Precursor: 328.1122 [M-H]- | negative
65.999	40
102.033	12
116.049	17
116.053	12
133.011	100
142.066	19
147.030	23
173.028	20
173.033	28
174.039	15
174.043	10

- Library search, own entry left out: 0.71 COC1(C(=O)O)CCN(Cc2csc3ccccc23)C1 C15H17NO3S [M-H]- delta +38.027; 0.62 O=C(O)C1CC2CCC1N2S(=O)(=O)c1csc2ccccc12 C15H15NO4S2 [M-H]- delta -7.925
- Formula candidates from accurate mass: C17H19N3O2S (-1.0 ppm), C15H24NO3PS (-6.0 ppm), C15H18F3N3S (+6.5 ppm); 54 CHNOPSFCl formulas within 10 ppm
- Anyone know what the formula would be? C17H19N3O2S
- Any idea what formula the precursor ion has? C17H18N3O2S-
- Formula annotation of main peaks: 174.039 C10H8NS-
- Identify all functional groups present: amide, benzene ring, thiazole
- Give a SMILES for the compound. CN(C)C(=O)C1(NC(=O)Cc2nc(-c3ccccc3)cs2)CC1
- Instrument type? Bruker timsTOF Pro 2
- Collision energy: 60 eV
- CCS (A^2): 180.2
